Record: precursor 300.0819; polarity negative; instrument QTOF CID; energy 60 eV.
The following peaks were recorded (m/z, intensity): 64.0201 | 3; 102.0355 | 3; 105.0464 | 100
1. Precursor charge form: [M-H]-
2. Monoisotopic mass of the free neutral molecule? 301.0885
3. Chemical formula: C15H15N3O2S
4. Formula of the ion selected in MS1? C15H14N3O2S-
5. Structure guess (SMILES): Cc1cc(C)nc(NS(=O)(=O)Cc2ccc(C#N)cc2)c1
6. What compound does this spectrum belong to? 1-(4-cyanophenyl)-N-(4,6-dimethylpyridin-2-yl)methanesulfonamide
